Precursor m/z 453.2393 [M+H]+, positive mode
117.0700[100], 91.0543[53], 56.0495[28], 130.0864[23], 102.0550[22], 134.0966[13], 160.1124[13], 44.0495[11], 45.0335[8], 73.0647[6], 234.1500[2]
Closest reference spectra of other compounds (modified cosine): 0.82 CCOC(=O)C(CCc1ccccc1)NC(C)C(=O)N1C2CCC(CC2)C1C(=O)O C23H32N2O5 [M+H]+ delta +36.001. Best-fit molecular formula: C26H32N2O5. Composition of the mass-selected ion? C26H33N2O5+. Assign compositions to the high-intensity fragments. 117.0700 C9H9+; 91.0543 C7H7+; 56.0495 C3H6N+. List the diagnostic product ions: 91.0543 = benzyl/tropylium. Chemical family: Organic acids and derivatives > Peptidomimetics > Peptoid-peptide hybrids. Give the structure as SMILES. C(CC(NC(C)C(=O)N(CC(=O)O)C1Cc2ccccc2C1)C(=O)OCC)c1ccccc1. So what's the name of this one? Delapril. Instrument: Orbitrap ID-X. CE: NCE 60.
